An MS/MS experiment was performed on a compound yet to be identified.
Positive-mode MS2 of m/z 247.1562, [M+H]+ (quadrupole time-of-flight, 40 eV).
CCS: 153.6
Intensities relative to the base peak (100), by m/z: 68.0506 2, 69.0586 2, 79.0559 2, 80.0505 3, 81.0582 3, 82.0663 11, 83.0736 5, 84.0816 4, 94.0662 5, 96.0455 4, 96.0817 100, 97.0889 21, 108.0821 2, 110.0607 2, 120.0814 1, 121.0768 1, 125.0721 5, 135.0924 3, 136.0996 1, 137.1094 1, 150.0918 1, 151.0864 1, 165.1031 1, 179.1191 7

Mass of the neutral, [M+H]+ basis: 247.1562 - 1.0073 = 246.1489 Da
7 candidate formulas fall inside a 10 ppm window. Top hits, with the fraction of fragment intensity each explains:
C10H19FN4O2 -1.1 ppm, 92%
C11H23N2O2P -3.2 ppm, 92%
C13H18N4O +3.5 ppm, 100%
C12H23ClN2O -3.9 ppm, 78%
C8H18F4N4 +8.8 ppm, 1%
Formula C13H18N4O matches the most product ion signal (+3.5 ppm, 7 rings plus double bonds).
Which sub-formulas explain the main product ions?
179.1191 C10H15N2O+, loss of C3H4N2
125.0721 C6H9N2O+, loss of C7H10N2
96.0817 C6H10N+, loss of C7H9N3O
96.0455 C5H6NO+, loss of C8H13N3
94.0662 C6H8N+, loss of C7H11N3O
84.0816 C5H10N+, loss of C8H9N3O
82.0663 C5H8N+, loss of C8H11N3O
Annotation: Cc1cc(CN2CCCC2Cn2cccn2)no1, C13H18N4O
